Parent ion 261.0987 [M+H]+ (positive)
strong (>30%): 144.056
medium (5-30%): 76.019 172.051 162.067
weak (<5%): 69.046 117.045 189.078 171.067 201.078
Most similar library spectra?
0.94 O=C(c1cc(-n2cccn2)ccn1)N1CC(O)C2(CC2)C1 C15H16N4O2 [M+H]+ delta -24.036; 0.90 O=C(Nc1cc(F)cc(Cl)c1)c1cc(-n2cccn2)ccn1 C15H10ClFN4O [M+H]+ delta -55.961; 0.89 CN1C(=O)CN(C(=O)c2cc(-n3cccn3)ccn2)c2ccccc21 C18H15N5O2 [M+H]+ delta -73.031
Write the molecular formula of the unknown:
C12H12N4O3
Fragment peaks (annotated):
172.051 C9H6N3O+, 144.056 C8H6N3+, 76.019 C5H2N+
Please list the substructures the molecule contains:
carboxylic acid; amide; pyridine; pyrazole
Tentative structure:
O=C(O)CCNC(=O)c1cc(-n2cccn2)ccn1
Instrument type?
Bruker timsTOF Pro 2
Collision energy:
40 eV
Collision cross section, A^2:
158.2
